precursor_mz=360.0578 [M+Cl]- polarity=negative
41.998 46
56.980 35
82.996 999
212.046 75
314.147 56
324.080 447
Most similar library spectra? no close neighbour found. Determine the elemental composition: C17H15N3O2S. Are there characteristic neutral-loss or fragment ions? 41.998 = cyanate. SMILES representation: CCOc1ccc(-c2cccc(NC(=O)c3cccs3)c2)nn1. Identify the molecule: N-[3-(6-ethoxypyridazin-3-yl)phenyl]thiophene-2-carboxamide. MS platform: Orbitrap ID-X, MSn scans merged into one pseudo-MS2. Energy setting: merged NCE 15/20/40/60.
